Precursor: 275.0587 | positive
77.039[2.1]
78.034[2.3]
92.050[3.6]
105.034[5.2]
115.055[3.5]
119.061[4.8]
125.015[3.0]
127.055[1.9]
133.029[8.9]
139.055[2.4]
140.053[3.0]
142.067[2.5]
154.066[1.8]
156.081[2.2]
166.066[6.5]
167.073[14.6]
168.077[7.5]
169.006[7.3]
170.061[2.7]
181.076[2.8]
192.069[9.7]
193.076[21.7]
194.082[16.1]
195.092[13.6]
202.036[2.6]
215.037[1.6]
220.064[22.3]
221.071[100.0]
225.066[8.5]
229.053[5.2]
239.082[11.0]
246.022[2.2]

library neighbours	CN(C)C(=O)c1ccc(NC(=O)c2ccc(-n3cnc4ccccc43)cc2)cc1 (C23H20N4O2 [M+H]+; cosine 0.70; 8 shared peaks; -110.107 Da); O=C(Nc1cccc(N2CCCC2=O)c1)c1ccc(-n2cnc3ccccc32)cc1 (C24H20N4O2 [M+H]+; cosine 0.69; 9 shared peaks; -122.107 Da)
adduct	[M+H]+
neutral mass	274.0509
candidate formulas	C9H8F2N4O4 (+0.2 ppm), C14H11ClN2O2 (+1.9 ppm), C11H12ClFN2O3 (-2.3 ppm), C7H5F3N8O (-8.8 ppm), C7H16ClFN4S2 (+9.2 ppm); 45 CHNOPSFCl formulas within 10 ppm
formula	C14H11ClN2O2
precursor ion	C14H12ClN2O2+
fragments	239.082 C14H11N2O2+, 221.071 C14H9N2O+, 220.064 C14H8N2O+, 195.092 C13H11N2+, 193.076 C13H9N2+
neutral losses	ClH (hydrogen chloride) to 239.082
diagnostic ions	125.015 = chlorobenzyl; 105.034 = benzoyl
groups	carboxylic acid, benzene ring, aryl chloride
smiles	CC(=Cc1cccc(C(=O)O)c1Cl)c1cnccn1
instrument	Bruker timsTOF Pro 2
collision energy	40 eV
ccs	171.1
